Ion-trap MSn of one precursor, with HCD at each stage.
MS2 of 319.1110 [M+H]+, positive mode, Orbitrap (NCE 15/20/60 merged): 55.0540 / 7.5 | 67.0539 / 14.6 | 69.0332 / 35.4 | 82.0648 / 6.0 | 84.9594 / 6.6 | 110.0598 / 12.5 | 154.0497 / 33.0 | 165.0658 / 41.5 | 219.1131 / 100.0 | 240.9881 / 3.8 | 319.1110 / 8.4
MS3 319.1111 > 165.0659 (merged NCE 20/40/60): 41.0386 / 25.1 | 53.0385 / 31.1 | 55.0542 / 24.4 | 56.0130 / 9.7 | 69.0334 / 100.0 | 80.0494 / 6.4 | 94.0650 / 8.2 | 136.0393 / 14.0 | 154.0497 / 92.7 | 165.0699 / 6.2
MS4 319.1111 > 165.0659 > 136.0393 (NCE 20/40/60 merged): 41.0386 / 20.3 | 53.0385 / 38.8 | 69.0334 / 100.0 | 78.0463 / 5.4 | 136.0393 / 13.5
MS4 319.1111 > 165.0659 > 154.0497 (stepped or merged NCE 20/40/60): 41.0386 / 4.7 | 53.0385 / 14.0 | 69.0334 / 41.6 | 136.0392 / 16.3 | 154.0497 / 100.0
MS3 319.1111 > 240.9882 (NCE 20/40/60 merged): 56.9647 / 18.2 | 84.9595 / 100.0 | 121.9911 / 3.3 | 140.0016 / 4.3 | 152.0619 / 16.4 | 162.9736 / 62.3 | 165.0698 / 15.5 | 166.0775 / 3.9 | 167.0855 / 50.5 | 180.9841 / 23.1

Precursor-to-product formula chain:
C16H19N2O3S+ -(C8H10OS)-> C8H9N2O2+ -(CH3N)-> C7H6NO2+
Neutral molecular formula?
C16H18N2O3S
Tentative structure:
o1nc(C(=O)N2CCC(Oc3ccsc3)CC2)cc1C1CC1
